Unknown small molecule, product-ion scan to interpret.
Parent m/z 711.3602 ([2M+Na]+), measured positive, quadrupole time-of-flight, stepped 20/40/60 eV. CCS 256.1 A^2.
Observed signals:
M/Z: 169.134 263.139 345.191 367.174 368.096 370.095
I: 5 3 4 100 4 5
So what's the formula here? C18H24N4O3. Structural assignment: CC(=O)NCc1ccc(C(=O)N2CCCCC2Cn2cc(C)cn2)o1.
